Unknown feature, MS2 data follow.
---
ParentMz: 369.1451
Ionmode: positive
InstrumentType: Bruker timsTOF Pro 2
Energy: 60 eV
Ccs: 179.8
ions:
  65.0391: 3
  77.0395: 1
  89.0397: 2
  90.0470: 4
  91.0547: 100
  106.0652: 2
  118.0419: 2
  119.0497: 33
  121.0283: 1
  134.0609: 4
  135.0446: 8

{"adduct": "[M+H]+", "precursor_ion": "C20H21N2O5+", "formula": "C20H20N2O5", "groups": "carboxylic acid, amide, benzene ring, pyrrolidine", "smiles": "NC(=O)c1ccccc1OCc1cccc(C(=O)N2CCCC2C(=O)O)c1"}
